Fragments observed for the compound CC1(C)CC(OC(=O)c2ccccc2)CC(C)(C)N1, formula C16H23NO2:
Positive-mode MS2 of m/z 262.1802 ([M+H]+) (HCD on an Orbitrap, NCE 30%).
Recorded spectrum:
58.0648 [100] [C3H8N+],
81.0695 [8] [C6H9+],
84.0804 [7] [C5H10N+],
105.0331 [2] [C7H5O+],
123.1165 [21] [C9H15+],
140.1430 [14] [C9H18N+],
262.1804 [14] [C16H24NO2+]
